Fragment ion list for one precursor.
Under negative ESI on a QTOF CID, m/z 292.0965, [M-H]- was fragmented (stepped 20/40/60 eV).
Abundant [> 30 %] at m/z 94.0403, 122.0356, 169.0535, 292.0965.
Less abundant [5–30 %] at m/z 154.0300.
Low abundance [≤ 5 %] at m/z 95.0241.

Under [M-H]-, neutral M equals 292.0965 + 1.0073 = 293.1038 Da.
A 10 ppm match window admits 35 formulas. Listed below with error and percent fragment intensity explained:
C11H12FN7O2 +0.4 ppm, 100%
C12H16N5O2P -1.3 ppm, 100%
C13H16ClN5O -1.9 ppm, 100%
C14H11N7O +4.3 ppm, 100%
C13H15N3O5 +8.9 ppm, 100%
C14H11N7O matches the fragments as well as C13H16ClN5O; still, the formula is C13H16ClN5O (-1.9 ppm, RDBE 8).
Annotated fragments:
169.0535 C8H10ClN2-, loss of C5H5N3O
122.0356 C5H4N3O-, loss of C8H11ClN2
94.0403 C4H4N3-, loss of C9H11ClN2O
Fragmentation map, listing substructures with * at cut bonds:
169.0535 *Nc1cc(Cl)ccc1N(C)C
122.0356 *C(=O)CCc1nnc[nH]1
94.0403 *CCc1nnc[nH]1
Final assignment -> N-[5-chloro-2-(dimethylamino)phenyl]-3-(4H-1,2,4-triazol-3-yl)propanamide, C13H16ClN5O, CN(C)c1ccc(Cl)cc1NC(=O)CCc1nnc[nH]1
